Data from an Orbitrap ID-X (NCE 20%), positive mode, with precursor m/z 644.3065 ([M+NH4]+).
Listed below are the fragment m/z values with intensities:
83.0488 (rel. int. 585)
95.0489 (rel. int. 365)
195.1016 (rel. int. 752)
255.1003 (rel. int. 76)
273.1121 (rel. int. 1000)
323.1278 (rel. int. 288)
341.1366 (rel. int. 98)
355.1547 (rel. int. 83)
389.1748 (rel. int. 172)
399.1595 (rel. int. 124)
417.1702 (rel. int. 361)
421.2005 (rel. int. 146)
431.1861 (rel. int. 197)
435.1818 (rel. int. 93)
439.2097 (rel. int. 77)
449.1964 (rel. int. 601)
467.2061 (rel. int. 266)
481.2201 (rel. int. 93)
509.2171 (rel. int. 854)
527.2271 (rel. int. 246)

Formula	C34H42O11
Class	Triterpenoids
Smiles	CC=C(C)C(=O)OC1C2(O)CC3=C4CC(=O)OC(c5ccoc5)C4(C)CCC3C(C)(C2=O)C(C(OC(C)=O)C(=O)OC)C1(C)C
